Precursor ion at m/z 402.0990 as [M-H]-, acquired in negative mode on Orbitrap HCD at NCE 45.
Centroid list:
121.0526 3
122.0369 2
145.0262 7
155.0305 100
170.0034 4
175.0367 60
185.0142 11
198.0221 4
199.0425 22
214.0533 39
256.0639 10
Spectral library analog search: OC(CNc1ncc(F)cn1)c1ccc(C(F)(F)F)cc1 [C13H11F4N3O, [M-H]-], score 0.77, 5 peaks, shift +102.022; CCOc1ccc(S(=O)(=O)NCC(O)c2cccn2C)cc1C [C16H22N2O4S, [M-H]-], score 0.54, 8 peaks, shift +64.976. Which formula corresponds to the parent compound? C18H20F3NO4S. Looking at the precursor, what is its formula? C18H19F3NO4S-. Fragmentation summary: 256.0639 C11H14NO4S-, 214.0533 C9H12NO3S-, 199.0425 C9H11O3S-, 198.0221 C8H8NO3S-. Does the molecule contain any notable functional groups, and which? alcohol; sulfonamide; benzene ring; trifluoromethyl. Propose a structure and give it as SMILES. CCOc1ccc(S(=O)(=O)NCC(O)c2ccc(C(F)(F)F)cc2)cc1C.
